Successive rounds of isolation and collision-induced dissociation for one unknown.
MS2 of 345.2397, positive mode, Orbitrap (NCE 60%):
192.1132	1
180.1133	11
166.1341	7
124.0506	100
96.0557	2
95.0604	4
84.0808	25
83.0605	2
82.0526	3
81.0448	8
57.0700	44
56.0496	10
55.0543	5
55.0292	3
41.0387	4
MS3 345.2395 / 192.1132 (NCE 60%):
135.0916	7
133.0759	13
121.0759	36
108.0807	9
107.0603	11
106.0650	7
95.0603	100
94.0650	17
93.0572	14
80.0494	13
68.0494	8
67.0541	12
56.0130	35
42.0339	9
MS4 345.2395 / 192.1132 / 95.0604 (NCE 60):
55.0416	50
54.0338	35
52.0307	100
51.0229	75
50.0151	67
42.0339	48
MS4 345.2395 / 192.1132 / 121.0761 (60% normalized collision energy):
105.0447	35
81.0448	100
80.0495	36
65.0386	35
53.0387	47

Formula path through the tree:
C18H29N6O+, minus C8H15N3 gives C10H14N3O+, minus C5H7NO gives C5H7N2+
C18H29N6O+, minus C8H15N3 gives C10H14N3O+, minus C3H5NO gives C7H9N2+
adduct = [M+H]+
formula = C18H28N6O
smiles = Cc1c(NC(=O)N2CCC(c3ccnn3C)CC2)cnn1CC(C)C
